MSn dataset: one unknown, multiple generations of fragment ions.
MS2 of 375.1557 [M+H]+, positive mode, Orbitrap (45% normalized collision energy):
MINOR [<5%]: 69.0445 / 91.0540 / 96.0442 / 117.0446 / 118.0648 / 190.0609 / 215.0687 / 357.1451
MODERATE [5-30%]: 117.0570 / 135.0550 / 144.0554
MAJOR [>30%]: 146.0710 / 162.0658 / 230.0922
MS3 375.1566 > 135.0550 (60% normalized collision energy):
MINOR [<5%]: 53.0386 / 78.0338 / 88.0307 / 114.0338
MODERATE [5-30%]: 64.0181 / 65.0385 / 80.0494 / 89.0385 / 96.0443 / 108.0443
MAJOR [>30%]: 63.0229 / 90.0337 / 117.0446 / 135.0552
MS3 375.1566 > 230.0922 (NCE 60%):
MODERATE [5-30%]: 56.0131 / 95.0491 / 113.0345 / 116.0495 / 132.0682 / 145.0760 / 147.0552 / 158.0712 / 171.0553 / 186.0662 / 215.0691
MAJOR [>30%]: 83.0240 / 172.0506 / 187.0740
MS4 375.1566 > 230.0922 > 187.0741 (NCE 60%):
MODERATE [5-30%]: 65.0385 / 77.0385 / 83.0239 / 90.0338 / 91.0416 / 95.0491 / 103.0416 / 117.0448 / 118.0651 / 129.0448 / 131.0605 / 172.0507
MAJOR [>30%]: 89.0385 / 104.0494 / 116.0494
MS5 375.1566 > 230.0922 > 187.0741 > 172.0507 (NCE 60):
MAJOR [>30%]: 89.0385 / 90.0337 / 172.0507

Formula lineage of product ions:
C20H19N6O2+ -(C8H7N3)-> C12H12N3O2+ -(C2H3O)-> C10H9N3O+ -(CH3)-> C9H6N3O+
- Elemental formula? C20H18N6O2
- Structure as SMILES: COc1cccc(-c2cc(NC(=O)c3cccc(-n4cccn4)n3)n(C)n2)c1
